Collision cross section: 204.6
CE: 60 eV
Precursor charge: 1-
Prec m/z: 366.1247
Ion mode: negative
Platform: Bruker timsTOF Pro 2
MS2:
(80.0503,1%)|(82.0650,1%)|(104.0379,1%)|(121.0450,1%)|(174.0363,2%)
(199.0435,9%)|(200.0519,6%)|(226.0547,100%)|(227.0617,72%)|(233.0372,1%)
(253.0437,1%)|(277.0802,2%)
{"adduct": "[M-H]-", "formula": "C20H18FN3O3", "smiles": "O=C1CCCCC(C(=O)Nc2ccc3nc(-c4ccc(F)cc4)oc3c2)N1"}
